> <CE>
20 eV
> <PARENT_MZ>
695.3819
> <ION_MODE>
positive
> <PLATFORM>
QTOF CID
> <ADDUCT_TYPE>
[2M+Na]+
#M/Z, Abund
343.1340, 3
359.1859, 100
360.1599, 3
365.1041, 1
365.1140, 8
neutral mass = 336.1962
formula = C17H25FN4O2
fragments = 359.1859 C17H25FN4NaO2+
